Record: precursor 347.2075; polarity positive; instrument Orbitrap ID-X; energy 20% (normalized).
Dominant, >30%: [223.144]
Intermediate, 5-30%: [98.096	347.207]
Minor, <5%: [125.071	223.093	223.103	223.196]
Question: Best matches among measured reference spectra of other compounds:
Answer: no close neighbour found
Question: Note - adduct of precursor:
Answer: [M+H]+
Question: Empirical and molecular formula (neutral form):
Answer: C18H26N4O3
Question: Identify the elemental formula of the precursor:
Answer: C18H27N4O3+
Question: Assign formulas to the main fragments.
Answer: 223.144 C12H19N2O2+; 98.096 C6H12N+
Question: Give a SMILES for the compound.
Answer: Cc1ncnc(OCC2CCN(C(=O)C3CCC(=O)NC3)CC2)c1C
